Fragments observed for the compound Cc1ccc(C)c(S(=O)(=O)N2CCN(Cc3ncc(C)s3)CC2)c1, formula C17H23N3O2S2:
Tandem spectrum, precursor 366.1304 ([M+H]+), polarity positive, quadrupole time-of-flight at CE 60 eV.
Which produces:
68.051; 4 / 70.066; 5 / 70.996; 4 / 72.003; 5 / 77.039; 12
79.055; 8 / 82.053; 6 / 83.061; 21 / 85.012; 19 / 85.077; 4
96.069; 4 / 97.077; 73 / 103.055; 11 / 105.071; 62 / 112.022; 100
267.117; 10
Collision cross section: 185.6
